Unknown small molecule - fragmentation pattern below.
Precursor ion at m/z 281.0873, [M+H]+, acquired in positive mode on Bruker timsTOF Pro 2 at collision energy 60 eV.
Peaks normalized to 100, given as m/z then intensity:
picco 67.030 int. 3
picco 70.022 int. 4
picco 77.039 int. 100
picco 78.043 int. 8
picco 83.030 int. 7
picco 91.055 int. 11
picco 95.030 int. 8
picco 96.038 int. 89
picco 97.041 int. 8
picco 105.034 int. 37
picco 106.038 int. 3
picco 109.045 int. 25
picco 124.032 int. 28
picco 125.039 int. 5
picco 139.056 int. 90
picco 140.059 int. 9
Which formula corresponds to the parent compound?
C12H13FN4OS
SMILES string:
COc1ccc(CSc2nc(N)cc(N)n2)cc1F
